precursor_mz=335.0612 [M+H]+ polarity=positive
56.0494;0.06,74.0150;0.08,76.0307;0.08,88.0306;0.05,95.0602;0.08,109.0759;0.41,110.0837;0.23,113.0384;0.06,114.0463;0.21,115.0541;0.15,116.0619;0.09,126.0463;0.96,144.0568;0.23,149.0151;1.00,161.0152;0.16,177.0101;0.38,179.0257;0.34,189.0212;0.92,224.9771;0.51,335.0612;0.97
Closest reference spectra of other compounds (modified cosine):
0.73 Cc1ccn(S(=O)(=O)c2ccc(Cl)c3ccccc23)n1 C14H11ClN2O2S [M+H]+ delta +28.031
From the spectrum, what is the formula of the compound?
C16H15ClN2O2S
Functional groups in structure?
benzene ring, imidazole, aryl chloride
Substance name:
1-[(4-chloro-1-naphthyl)sulfonyl]-2-ethyl-4-methyl-1H-imidazole
What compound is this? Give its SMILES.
CCc1nc(C)cn1S(=O)(=O)c1ccc(Cl)c2ccccc12
Which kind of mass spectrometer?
Orbitrap ID-X, MSn scans merged into one pseudo-MS2
Collision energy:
stepped or merged NCE 20/30/40/60
